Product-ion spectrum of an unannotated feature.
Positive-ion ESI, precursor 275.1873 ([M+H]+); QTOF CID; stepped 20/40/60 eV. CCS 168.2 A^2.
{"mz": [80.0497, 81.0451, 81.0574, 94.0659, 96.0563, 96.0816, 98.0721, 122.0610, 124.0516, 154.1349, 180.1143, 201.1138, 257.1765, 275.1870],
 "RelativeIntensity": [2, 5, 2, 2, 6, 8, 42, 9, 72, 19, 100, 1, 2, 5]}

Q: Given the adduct [M+H]+, what is the neutral mass? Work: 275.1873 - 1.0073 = 274.1800 Da.
Formula: C15H22N4O, +2.4 ppm, RDBE 7 (one of 9 candidates at 10 ppm).
Fragment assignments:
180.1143 C9H14N3O+, loss of C6H9N
154.1349 C8H16N3+, loss of C7H7NO
124.0516 C5H6N3O+, loss of C10H17N
122.0610 C7H8NO+, loss of C8H15N3
98.0721 C4H8N3+, loss of C11H15NO
Our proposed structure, CCC(C)n1nc(NC(=O)c2[nH]c(C)cc2C)cc1C, matches the formula C15H22N4O.
